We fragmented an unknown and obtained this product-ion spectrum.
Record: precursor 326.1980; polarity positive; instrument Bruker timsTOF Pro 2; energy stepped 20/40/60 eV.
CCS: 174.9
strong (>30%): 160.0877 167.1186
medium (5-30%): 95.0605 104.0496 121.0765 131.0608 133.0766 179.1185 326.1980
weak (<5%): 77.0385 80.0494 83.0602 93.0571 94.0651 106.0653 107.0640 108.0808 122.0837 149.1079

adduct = [M+H]+
formula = C18H23N5O
smiles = Cc1cc(C)c(C#N)c(NCC2CCCOC2c2ccnn2C)n1
name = 4,6-dimethyl-2-({[(2R,3S)-2-(1-methyl-1H-pyrazol-5-yl)oxan-3-yl]methyl}amino)pyridine-3-carbonitrile
